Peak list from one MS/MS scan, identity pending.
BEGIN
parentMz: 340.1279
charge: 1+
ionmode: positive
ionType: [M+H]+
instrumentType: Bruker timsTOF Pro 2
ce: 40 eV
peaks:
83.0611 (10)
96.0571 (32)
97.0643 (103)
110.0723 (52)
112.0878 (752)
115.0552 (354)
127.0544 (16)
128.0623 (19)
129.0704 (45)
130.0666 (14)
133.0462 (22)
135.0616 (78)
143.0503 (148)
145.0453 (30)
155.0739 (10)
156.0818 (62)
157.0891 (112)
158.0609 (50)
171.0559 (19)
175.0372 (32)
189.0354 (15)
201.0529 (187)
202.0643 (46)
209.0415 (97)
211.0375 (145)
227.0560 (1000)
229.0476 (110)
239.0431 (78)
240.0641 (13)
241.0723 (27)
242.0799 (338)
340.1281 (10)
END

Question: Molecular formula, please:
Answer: C16H16F3N3O2
Question: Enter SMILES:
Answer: CN(C(=O)C1CC1c1ccc(OC(F)(F)F)cc1)c1ccnn1C
Question: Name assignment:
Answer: N-methyl-N-(1-methyl-1H-pyrazol-5-yl)-2-[4-(trifluoromethoxy)phenyl]cyclopropane-1-carboxamide
